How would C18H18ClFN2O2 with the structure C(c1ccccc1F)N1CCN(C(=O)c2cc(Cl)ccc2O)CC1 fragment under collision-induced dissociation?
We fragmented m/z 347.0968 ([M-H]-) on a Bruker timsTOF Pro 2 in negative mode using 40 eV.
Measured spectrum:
strong (>30%): 126.996 [C6H4ClO-] 220.041 347.099 [C18H17ClFN2O2-]
medium (5-30%): 125.988 [C6H3ClO-] 140.003 153.983 [C7H3ClO2-] 170.000 [C7H5ClNO2-] 196.017 [C9H7ClNO2-] 219.033 [C11H8ClN2O-]
weak (<5%): 140.006 154.990 [C7H4ClO2-] 154.994 183.010 [C8H6ClNO2-] 192.024 278.038 321.082 [C16H15ClFN2O2-]
Collision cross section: 186.2
